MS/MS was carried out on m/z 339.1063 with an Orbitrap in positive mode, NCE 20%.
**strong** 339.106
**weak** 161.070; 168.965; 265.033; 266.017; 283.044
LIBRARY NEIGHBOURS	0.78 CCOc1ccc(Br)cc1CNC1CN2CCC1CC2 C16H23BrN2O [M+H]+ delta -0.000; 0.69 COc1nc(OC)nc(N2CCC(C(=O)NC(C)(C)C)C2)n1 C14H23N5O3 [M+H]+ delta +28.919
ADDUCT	[M+H]+
NEUTRAL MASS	338.0994
FORMULA	C16H23BrN2O
PRECURSOR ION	C16H24BrN2O+
FRAGMENTS	283.044 C12H16BrN2O+; 266.017 C12H13BrNO+; 265.033 C12H14BrN2+
NEUTRAL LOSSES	C4H8 (butene) to 283.044
SMILES	CC(C)(C)NC(=O)C1CCN(Cc2ccccc2Br)C1
NAME	1-[(2-bromophenyl)methyl]-N-tert-butylpyrrolidine-3-carboxamide
